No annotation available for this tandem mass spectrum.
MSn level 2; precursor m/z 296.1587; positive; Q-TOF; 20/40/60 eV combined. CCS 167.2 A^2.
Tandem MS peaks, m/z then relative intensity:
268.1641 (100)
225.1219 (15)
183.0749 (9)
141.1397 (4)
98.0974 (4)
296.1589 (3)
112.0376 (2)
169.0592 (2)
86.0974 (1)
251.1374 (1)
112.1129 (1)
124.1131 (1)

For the [M+H]+ case the neutral comes to 296.1587 - 1.0073 = 295.1514 Da.
17 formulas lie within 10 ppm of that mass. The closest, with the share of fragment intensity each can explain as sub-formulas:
C12H20F3N3O2 +2.2 ppm, 100%
C10H17N9O2 +3.1 ppm, 100%
C14H21N3O4 -6.0 ppm, 99%
C9H21N5O6 +7.6 ppm, 100%
Fragments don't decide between C12H20F3N3O2 and C10H17N9O2 here. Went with C12H20F3N3O2 (+2.2 ppm, RDBE 3).
Peak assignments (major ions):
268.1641 C11H21F3N3O+, loss of carbon monoxide (CO)
225.1219 C9H16F3N2O+, loss of C3H5NO
183.0749 C6H10F3N2O+, loss of C6H11NO
141.1397 C8H17N2+, loss of C4H4F3NO2
98.0974 C6H12N+, loss of C6H9F3N2O2
Annotated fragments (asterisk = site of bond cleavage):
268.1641 *NCCN(CC(=O)NCC(F)(F)F)C(*)CC(C)C
225.1219 *C(CC(C)C)N(*)CC(=O)NCC(F)(F)F
183.0749 *CCN(*)CC(=O)NCC(F)(F)F
The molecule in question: 2-[2-(2-methylpropyl)-3-oxopiperazin-1-yl]-N-(2,2,2-trifluoroethyl)acetamide (C12H20F3N3O2), SMILES CC(C)CC1C(=O)NCCN1CC(=O)NCC(F)(F)F.
